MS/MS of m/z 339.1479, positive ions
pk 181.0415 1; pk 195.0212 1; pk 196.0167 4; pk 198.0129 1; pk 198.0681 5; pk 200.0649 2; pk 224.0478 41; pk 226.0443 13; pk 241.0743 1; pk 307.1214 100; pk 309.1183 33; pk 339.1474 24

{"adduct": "[M+H]+", "formula": "C17H23ClN2O3", "neutral_losses": "CH4O (methanol) to 307.1214", "groups": "methoxy, urea, benzene ring, pyrrolidine, aryl chloride", "name": "3-(2-chlorophenoxy)-N-[(1-methoxycyclobutyl)methyl]pyrrolidine-1-carboxamide", "smiles": "COC1(CNC(=O)N2CCC(Oc3ccccc3Cl)C2)CCC1", "instrument": "Bruker timsTOF Pro 2", "collision_energy": "20 eV", "ccs": "177.1"}
